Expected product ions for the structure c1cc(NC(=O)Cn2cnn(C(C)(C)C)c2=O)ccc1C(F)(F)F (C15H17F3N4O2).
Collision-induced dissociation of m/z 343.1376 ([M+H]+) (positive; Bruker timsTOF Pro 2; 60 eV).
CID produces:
s 30-100%: 98.0353,174.0531
m 5-30%: 86.0352,104.0500,105.0578,127.0359,133.0527,145.0269,154.0468,182.0420
w 0-5%: 159.0423
CCS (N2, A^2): 185.0
